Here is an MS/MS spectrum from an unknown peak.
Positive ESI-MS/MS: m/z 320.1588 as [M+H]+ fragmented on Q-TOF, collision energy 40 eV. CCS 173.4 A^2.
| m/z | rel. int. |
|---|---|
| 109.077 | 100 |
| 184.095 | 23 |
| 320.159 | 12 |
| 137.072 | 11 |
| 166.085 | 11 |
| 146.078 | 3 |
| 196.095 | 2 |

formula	C14H20F3N3O2
groups	amide; alcohol; pyrazole; trifluoromethyl
smiles	Cc1c(CC(=O)N2CCCC(O)(C(F)(F)F)CC2)cnn1C
